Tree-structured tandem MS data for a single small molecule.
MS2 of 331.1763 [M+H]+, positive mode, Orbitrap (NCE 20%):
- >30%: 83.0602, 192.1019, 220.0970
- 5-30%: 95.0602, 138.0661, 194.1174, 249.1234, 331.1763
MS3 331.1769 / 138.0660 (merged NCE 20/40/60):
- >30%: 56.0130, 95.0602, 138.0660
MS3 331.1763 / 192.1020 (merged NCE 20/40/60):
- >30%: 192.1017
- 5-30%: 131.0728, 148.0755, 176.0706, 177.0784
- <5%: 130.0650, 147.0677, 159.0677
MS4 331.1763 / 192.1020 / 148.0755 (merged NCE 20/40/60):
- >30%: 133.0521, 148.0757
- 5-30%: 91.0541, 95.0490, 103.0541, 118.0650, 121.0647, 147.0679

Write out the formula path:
C17H23N4O3+, minus C11H15NO2 gives C6H8N3O+
C17H23N4O3+, minus C6H9N3O gives C11H14NO2+, minus C2H4O gives C9H10NO+
Formula: C17H22N4O3
Smiles: COc1cc2c(cc1OC)CN(C(=O)NCc1cn[nH]c1C)CC2
